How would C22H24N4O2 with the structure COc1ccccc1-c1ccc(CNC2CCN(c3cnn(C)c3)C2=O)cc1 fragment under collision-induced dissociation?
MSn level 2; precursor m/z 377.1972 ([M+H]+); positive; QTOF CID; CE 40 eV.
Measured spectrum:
197.097=100 [C14H13O+], 182.073=12, 181.065=8 [C13H9O+]
CCS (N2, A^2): 205.8
